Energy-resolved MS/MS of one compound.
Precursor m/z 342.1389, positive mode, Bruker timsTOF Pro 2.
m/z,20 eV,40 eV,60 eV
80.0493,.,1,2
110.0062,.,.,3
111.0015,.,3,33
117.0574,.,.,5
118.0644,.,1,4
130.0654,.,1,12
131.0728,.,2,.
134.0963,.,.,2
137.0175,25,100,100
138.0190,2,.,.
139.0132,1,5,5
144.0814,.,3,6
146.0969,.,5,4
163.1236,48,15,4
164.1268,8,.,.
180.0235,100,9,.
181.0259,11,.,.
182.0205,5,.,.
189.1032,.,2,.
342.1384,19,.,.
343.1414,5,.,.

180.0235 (C7H6N3OS+) dominates at low energy and 137.0175 (C6H5N2S+) at high energy.
1. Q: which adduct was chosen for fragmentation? [M+H]+
2. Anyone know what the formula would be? C17H19N5OS
3. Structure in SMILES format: O=C(NCc1cn2ccsc2n1)N1CCC(c2ccncc2)CC1
4. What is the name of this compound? N-({imidazo[2,1-b][1,3]thiazol-6-yl}methyl)-4-(pyridin-4-yl)piperidine-1-carboxamide
